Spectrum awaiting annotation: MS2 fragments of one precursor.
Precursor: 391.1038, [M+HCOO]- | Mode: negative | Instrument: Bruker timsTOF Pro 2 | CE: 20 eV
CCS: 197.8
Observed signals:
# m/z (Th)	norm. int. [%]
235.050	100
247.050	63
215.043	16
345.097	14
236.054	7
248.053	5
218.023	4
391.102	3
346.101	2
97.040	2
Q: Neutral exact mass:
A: 346.1053
Q: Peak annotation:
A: 345.097 C14H13F4N4O2-; 247.050 C10H7F4N2O-; 235.050 C9H7F4N2O-; 218.023 C9H4F4NO-
Q: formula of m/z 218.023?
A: C9H4F4NO-
Q: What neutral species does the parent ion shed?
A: CH2O2 (formic acid from the adduct) to 345.097
Q: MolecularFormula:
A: C14H14F4N4O2
Q: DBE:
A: 8
Q: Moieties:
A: urea, benzene ring, trifluoromethyl, aryl fluoride
Q: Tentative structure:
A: Cc1noc(CCNC(=O)NCc2ccc(F)cc2C(F)(F)F)n1
Q: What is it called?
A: 1-{[4-fluoro-2-(trifluoromethyl)phenyl]methyl}-3-[2-(3-methyl-1,2,4-oxadiazol-5-yl)ethyl]urea
